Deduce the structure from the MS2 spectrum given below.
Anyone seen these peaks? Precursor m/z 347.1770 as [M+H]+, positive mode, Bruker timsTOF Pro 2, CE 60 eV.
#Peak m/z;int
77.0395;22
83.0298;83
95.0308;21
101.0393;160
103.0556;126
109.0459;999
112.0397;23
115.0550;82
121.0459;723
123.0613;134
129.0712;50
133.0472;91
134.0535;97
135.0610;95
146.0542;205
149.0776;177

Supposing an [M+H]+ ion, M works out to 347.1770 - 1.0073 = 346.1697 Da.
Elemental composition C19H23FN2O3 (+1.3 ppm, RDBE 9), picked from 55 formulas within 10 ppm.
So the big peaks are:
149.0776 C10H10F+, loss of C9H14N2O3
146.0542 C10H7F+, loss of C9H17N2O3
135.0610 C9H8F+, loss of C10H16N2O3
134.0535 C9H7F+, loss of C10H17N2O3
123.0613 C8H8F+, loss of C11H16N2O3
121.0459 C8H6F+, loss of C11H18N2O3
109.0459 C7H6F+, loss of C12H18N2O3; fluorobenzyl
Answer: 1-cyclopropyl-N-[4-(4-fluorophenyl)oxan-4-yl]-5-oxopyrrolidine-3-carboxamide; C19H23FN2O3; O=C(NC1(c2ccc(F)cc2)CCOCC1)C1CC(=O)N(C2CC2)C1
